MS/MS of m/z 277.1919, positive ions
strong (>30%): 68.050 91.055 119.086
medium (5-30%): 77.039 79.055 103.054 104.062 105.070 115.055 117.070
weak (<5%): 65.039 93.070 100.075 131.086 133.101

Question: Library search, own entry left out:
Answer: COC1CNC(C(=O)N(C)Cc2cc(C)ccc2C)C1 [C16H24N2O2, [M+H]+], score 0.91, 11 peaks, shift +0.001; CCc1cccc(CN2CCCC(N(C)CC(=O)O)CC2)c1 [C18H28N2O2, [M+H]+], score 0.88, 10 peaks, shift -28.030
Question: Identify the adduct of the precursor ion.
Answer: [M+H]+
Question: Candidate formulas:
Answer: C13H25FN2O3 (-1.1 ppm), C16H24N2O2 (+3.1 ppm), C11H25ClN6 (+6.2 ppm), C9H21FN8O (+8.6 ppm), C13H28N2O2S (-9.1 ppm); 8 CHNOPSFCl formulas within 10 ppm
Question: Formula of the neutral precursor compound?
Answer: C16H24N2O2
Question: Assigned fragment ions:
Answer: 119.086 C9H11+; 117.070 C9H9+; 105.070 C8H9+; 104.062 C8H8+; 103.054 C8H7+; 91.055 C7H7+; 77.039 C6H5+; 68.050 C4H6N+
Question: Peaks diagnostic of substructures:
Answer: 91.055 = benzyl/tropylium, 77.039 = phenyl
Question: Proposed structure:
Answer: c1c(C)ccc(CCC(=O)NC2CNCC2OC)c1C
Question: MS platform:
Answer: Bruker timsTOF Pro 2
Question: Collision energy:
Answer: 60 eV
Question: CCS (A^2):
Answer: 164.8
